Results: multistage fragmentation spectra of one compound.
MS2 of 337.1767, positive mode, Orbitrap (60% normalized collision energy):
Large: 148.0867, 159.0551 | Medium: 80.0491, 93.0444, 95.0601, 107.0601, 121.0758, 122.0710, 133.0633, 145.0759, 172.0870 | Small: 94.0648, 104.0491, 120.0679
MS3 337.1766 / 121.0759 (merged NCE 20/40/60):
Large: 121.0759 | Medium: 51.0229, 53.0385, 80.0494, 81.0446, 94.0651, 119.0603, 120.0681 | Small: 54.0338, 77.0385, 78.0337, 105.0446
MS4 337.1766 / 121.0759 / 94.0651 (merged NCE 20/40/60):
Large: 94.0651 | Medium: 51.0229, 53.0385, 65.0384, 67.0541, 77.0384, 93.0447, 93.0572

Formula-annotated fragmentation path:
C18H21N6O+, minus C11H12N4O gives C7H9N2+, minus CHN gives C6H8N+
adduct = [M+H]+
formula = C18H20N6O
smiles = C(=O)(c1nn(C)c2ccccc12)N(C)C1CN(c2ccc(C)nn2)C1
name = N,1-dimethyl-N-[1-(6-methylpyridazin-3-yl)azetidin-3-yl]-1H-indazole-3-carboxamide
